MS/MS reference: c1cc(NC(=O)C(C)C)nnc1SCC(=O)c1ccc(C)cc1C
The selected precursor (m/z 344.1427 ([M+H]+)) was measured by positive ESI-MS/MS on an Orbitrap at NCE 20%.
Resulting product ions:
• 344.142 | 100
• 274.101 | 18
• 238.065 | 17
• 168.023 | 10
• 133.065 | 6
